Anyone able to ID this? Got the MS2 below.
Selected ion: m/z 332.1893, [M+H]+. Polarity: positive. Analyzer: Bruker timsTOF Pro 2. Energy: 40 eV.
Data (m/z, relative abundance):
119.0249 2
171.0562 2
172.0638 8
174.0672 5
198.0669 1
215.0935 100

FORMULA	C17H22FN5O
SMILES	c1cc(-n2nc(C)cc2C)ncc1NC(=O)N1CCCC(C)(F)C1
